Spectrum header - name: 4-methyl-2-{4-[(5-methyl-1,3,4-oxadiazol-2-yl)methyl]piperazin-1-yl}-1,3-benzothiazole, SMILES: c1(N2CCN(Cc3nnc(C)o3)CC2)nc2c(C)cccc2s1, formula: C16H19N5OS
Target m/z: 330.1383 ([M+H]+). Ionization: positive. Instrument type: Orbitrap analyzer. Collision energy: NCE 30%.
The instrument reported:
82.065 (27), 165.048 (21), 191.064 (14), 246.106 (100), 330.139 (8)
